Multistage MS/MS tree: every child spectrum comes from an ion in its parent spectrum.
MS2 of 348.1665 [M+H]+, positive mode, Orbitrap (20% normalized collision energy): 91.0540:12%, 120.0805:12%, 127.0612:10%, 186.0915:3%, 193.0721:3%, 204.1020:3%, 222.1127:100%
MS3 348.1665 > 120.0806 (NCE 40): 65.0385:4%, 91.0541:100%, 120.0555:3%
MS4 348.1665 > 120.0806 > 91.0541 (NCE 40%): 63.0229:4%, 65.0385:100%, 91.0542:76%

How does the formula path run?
C16H22N5O4+ -(C8H12N4O4)-> C8H10N+ -(CH3N)-> C7H7+
Which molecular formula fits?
C16H21N5O4
Propose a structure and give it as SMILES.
NC(=O)c1ncn(C2OC(CNCc3ccccc3)C(O)C2O)c1N
